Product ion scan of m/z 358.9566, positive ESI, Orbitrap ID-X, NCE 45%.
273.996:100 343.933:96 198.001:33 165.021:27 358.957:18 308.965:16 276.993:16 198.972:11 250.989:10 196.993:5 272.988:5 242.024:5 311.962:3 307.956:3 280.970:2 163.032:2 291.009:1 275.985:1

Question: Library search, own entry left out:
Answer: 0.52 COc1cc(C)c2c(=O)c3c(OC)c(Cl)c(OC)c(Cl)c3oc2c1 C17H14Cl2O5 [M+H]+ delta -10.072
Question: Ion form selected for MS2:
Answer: [M+H]+
Question: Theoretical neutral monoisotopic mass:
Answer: 357.9501
Question: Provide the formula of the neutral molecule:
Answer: C14H9Cl3N2OS
Question: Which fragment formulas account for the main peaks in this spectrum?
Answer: 343.933 C13H7Cl3N2OS+, 308.965 C13H7Cl2N2OS+, 276.993 C13H7Cl2N2O+, 273.996 C13H7ClN2OS+, 272.988 C13H6ClN2OS+, 242.024 C13H7ClN2O+, 198.972 C7H4ClN2OS+, 196.993 C8H6ClN2S+
Question: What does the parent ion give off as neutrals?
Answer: CH3 (a methyl radical) to 343.933
Question: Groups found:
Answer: thioether, benzene ring, imidazole, aryl chloride
Question: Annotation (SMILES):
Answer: CSc1nc2cc(Oc3cccc(Cl)c3Cl)c(Cl)cc2[nH]1
Question: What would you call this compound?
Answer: Triclabendazole
